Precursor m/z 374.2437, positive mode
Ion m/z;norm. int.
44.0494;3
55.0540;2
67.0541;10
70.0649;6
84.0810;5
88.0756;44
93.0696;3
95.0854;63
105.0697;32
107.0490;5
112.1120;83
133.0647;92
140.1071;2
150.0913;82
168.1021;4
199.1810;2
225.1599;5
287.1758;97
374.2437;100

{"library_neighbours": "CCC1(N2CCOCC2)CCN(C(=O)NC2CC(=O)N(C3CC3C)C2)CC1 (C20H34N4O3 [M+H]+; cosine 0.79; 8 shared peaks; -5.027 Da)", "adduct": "[M+H]+", "neutral_mass": "373.2365", "formula": "C21H31N3O3", "rdbe": "8", "smiles": "O=C(NCC1(N2CCOCC2)CCCCC1)NC1COc2ccccc2C1", "instrument": "Orbitrap ID-X", "collision_energy": "stepped or merged NCE 20/30/60"}
